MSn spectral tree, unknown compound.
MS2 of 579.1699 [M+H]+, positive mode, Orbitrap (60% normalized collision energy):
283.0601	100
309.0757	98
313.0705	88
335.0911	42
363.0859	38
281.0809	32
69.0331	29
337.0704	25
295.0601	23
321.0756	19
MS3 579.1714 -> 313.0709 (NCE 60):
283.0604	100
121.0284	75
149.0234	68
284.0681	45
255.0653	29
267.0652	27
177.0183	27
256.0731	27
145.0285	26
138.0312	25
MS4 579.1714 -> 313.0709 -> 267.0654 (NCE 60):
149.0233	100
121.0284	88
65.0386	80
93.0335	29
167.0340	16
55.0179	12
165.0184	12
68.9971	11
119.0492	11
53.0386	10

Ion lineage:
C27H31O14+ -(C10H18O8)-> C17H13O6+ -(CH2O2)-> C16H11O4+
FORMULA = C27H30O14
SMILES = CC1OC(Oc2cc(O)c3c(=O)cc(-c4ccc(O)cc4)oc3c2C2OC(CO)C(O)C(O)C2O)C(O)C(O)C1O
